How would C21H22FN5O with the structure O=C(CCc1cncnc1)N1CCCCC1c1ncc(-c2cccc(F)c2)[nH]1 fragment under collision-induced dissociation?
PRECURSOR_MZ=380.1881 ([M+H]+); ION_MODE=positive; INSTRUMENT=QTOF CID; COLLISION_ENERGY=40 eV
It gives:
strong (>30%): 163.067 229.114
medium (5-30%): 84.081 175.067 177.083 201.083 246.141 380.189
weak (<5%): 107.061 136.056 202.091 227.099
CCS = 187.6
